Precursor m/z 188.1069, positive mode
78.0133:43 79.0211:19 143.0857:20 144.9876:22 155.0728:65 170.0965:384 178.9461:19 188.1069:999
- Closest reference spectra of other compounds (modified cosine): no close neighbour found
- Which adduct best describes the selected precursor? [M+H-H2O]+
- Formula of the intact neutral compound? C12H15NO2
- What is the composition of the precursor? C12H14NO+
- What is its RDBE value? 6
- Identify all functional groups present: carboxylic acid, aniline nitrogen, benzene ring, pyrrolidine
- Tentative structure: c1c(C)ccc(N2CCCC2)c1C(=O)O
- Instrument: Orbitrap ID-X
- Which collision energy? 20% (normalized)
